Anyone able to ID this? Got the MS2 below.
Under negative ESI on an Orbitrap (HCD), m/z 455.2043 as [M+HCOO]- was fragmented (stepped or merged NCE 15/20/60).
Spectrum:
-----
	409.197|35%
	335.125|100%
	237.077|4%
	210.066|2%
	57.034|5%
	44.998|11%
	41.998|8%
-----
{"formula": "C21H26N6O3", "smiles": "CN(CCNc1ccc2ncc(-c3ccc(C(N)=O)cc3)n2n1)C(=O)OC(C)(C)C"}
